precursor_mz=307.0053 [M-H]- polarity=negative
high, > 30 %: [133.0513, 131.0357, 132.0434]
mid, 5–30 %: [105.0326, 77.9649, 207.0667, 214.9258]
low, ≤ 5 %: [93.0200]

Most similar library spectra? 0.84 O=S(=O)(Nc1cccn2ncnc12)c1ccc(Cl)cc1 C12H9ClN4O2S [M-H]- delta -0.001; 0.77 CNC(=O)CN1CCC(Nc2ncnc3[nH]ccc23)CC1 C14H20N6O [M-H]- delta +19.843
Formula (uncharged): C12H9ClN4O2S
Structure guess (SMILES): O=S(=O)(Nc1cccn2ncnc12)c1ccccc1Cl
MS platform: Orbitrap ID-X
CE: NCE 60
